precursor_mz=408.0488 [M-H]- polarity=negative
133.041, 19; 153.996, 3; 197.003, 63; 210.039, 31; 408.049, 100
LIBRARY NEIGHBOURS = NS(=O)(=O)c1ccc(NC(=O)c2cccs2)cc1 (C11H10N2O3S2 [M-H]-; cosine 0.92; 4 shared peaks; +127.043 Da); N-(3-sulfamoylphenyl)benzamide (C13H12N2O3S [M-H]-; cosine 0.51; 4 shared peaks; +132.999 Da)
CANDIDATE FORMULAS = C20H15N3O3S2 (+1.4 ppm), C13H13ClN9O3P (-1.6 ppm), C12H11N9O6S (+1.9 ppm), C13H16ClF4NO7 (+2.3 ppm), C15H15F4N3O2S2 (+4.6 ppm); 225 CHNOPSFCl formulas within 10 ppm
FORMULA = C20H15N3O3S2
FRAGMENTS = 210.039 C13H8NS-; 197.003 C7H5N2O3S-; 153.996 C6H4NO2S-
GROUPS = amide; sulfonamide; benzene ring; pyridine; thiophene
SMILES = c1csc(-c2cc(C(=O)Nc3cccc(S(N)(=O)=O)c3)c3ccccc3n2)c1
INSTRUMENT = Bruker timsTOF Pro 2
COLLISION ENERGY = 20/40/60 eV combined
CCS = 201.8
